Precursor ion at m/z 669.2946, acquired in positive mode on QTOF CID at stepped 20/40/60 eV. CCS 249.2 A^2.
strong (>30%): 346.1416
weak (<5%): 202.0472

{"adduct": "[2M+Na]+", "formula": "C20H21NO3", "smiles": "Cc1ccccc1C1(NC(=O)c2cccc(CC(=O)O)c2)CCC1"}
